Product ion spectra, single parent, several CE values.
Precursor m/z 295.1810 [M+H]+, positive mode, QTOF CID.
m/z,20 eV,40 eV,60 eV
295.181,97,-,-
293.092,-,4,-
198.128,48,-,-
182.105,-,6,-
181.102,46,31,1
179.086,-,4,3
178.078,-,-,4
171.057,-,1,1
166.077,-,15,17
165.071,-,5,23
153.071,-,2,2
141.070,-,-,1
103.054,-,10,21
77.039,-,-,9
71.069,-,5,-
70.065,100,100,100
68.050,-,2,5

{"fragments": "198.128 C14H16N+, 181.102 C14H13+, 166.077 C13H10+, 165.071 C13H9+, 103.054 C8H7+, 70.065 C4H8N+", "formula": "C19H22N2O", "smiles": "O=C(NCC(c1ccccc1)c1ccccc1)C1CCCN1"}
